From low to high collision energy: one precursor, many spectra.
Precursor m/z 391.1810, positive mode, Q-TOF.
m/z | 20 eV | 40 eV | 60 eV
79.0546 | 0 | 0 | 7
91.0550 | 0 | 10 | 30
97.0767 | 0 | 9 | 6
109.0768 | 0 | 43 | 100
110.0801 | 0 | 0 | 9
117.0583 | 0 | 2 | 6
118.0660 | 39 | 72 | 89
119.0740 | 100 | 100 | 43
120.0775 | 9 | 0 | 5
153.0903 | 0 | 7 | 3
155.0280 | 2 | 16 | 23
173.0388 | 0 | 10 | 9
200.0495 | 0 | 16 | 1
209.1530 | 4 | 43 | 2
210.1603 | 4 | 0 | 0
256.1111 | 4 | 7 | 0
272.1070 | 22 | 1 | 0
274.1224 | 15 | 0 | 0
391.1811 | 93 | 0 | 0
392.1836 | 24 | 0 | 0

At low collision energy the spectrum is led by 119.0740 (C8H9N+); at high energy, 109.0768 (C6H9N2+) takes over.
Ion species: [M+H]+. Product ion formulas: 155.0280 C6H7N2OS+; 119.0740 C8H9N+; 118.0660 C8H8N+; 109.0768 C6H9N2+; 91.0550 C7H7+. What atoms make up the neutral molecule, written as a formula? C19H26N4O3S. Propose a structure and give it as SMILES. CCC(C)NC(=O)Cn1nc(C)c(S(=O)(=O)N2CCc3ccccc32)c1C. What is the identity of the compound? N-(butan-2-yl)-2-[4-(2,3-dihydro-1H-indole-1-sulfonyl)-3,5-dimethyl-1H-pyrazol-1-yl]acetamide.
